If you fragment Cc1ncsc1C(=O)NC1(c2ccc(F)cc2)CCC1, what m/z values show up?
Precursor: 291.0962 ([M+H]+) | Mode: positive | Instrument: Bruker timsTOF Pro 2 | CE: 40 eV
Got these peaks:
Product m/z;intensity
73.011;14
98.006;2
100.022;100
109.045;4
121.045;6
126.001;20
143.028;81
149.077;4
CCS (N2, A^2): 172.7
